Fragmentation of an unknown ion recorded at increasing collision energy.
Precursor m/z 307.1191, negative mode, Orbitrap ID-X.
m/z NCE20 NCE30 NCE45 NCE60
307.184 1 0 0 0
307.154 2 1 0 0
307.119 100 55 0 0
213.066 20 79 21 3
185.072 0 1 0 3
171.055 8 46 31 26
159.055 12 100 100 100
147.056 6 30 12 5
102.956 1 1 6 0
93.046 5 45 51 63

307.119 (C17H15N4O2-) rules the low-energy spectrum, and 159.055 (C9H7N2O-) rules the high-energy one.
Question: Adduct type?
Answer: [M-H]-
Question: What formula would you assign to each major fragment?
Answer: 213.066 C12H9N2O2-; 171.055 C10H7N2O-; 159.055 C9H7N2O-; 147.056 C8H7N2O-; 93.046 C5H5N2-
Question: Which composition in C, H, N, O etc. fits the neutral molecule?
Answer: C17H16N4O2
Question: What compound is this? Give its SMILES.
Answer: O=C(CCCc1nc(=O)c2ccccc2[nH]1)Nc1ccncc1
